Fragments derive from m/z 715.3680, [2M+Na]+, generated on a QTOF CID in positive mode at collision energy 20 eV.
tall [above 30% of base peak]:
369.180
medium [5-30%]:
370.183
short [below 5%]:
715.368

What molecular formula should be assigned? C19H26N2O4
Give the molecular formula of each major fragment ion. 369.180 C19H26N2NaO4+
